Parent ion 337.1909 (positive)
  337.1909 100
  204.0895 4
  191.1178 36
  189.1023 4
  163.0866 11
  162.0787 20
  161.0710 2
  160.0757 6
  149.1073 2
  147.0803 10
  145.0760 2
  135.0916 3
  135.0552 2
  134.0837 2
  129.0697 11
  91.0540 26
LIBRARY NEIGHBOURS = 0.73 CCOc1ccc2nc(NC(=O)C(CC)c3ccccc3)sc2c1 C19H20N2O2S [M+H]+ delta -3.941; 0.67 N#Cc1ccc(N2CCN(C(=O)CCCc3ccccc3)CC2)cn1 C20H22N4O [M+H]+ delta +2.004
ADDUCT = [M+H]+
NEUTRAL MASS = 336.1838
CANDIDATE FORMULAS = C21H24N2O2 (-0.5 ppm), C18H28ClF3 (+1.4 ppm), C14H24N8S (-2.5 ppm), C16H24F4N2O (+3.4 ppm), C18H25FN2O3 (-3.9 ppm); 15 CHNOPSFCl formulas within 5 ppm
FORMULA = C21H24N2O2
DIAGNOSTIC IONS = 91.0540 = benzyl/tropylium
SMILES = CCN1C(=O)CCc2cc(NC(=O)CCCc3ccccc3)ccc21
INSTRUMENT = Orbitrap ID-X
COLLISION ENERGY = merged NCE 20/45/60
